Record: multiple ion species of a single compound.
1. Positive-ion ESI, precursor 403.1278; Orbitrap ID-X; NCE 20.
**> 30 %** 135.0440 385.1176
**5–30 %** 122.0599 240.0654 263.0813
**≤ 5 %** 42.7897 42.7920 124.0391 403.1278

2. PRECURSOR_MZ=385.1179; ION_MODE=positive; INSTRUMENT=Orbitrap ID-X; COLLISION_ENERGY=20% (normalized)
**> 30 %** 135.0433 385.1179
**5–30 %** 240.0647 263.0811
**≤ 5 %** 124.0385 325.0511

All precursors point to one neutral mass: 402.1205 from 403.1278 as [M+H]+; 402.1212 from 385.1179 as [M+H-H2O]+.
Formula: C23H18N2O5
Fragments: from the [M+H-H2O]+ precursor, 263.0811 C16H11N2O2+; 240.0647 C14H10NO3+; 135.0433 C8H7O2+
Smiles: O=C(CC1(O)C(=O)N(Cc2ccc3c(c2)OCO3)c2ccccc21)c1ccccn1
